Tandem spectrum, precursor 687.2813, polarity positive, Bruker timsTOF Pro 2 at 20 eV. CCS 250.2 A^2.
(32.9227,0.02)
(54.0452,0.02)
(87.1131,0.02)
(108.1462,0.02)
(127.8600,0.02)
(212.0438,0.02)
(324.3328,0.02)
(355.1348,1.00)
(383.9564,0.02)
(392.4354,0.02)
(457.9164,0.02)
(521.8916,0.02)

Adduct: [2M+Na]+
Neutral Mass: 332.1449
Formula: C17H18F2N4O
Smiles: O=C(c1cc(F)cc(F)c1)N1CCC(c2nncn2C2CC2)CC1
Name: 4-(4-cyclopropyl-4H-1,2,4-triazol-3-yl)-1-(3,5-difluorobenzoyl)piperidine
